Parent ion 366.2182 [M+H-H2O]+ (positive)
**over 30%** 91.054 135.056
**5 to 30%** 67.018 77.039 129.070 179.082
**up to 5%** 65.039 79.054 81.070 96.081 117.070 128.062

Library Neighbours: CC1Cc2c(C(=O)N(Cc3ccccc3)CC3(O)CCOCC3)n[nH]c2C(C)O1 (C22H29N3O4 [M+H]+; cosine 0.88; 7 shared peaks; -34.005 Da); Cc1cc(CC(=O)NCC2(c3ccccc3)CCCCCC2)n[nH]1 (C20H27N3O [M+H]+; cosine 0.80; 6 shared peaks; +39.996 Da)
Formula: C22H29N3O3
Fragments: 179.082 C9H11N2O2+, 135.056 C7H7N2O+, 91.054 C7H7+, 81.070 C6H9+, 79.054 C6H7+, 77.039 C6H5+, 65.039 C5H5+
Smiles: CC1Cc2c(C(=O)N(Cc3ccccc3)CC3(O)CCCC3)n[nH]c2C(C)O1
Instrument: Bruker timsTOF Pro 2
Collision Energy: 60 eV
Ccs: 192.4
